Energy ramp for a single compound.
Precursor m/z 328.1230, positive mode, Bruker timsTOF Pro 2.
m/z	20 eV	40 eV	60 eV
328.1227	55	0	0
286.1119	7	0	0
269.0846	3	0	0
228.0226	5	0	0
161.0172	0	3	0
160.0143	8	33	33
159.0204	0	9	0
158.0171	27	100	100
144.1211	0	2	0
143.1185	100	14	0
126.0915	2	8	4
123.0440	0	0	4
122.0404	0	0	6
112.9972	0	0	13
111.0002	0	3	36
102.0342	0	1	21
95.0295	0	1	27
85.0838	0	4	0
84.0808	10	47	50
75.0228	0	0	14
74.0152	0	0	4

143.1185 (C7H15N2O+) rules the low-energy spectrum, and 158.0171 (C7H6ClFN+) rules the high-energy one.
Q: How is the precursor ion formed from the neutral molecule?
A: [M+H]+
Q: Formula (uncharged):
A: C15H19ClFN3O2
Q: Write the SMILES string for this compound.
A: CC(=O)NC1CCCN(C(=O)CNc2c(F)cccc2Cl)C1
